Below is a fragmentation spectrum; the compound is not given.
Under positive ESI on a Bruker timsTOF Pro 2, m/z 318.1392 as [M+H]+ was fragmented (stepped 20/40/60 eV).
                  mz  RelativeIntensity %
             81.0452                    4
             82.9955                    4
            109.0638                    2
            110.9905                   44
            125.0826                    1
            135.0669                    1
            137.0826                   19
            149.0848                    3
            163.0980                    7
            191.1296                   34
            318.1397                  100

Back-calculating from [M+H]+, 318.1392 - 1.0073 yields a neutral mass of 317.1319 Da.
10 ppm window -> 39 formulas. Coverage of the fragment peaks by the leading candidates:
C15H19N5OS +2.8 ppm, 100%
C11H19N5O6 -5.1 ppm, 100%
C12H17F2N5O3 +6.2 ppm, 100%
C12H23N5OS2 -7.8 ppm, 100%
Fragment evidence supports C15H19N5OS and C11H19N5O6 equally; accepted formula C15H19N5OS at +2.8 ppm with RDBE 9.
Fragments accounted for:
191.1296 C10H15N4+, loss of C5H5NOS
163.0980 C8H11N4+, loss of C7H9NOS
137.0826 C6H9N4+, loss of C9H11NOS
110.9905 C5H3OS+, loss of C10H17N5
81.0452 C4H5N2+, loss of C11H15N3OS
Our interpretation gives N-({1-[6-(methylamino)pyrimidin-4-yl]pyrrolidin-2-yl}methyl)thiophene-3-carboxamide (C15H19N5OS): CNc1cc(N2CCCC2CNC(=O)c2ccsc2)ncn1
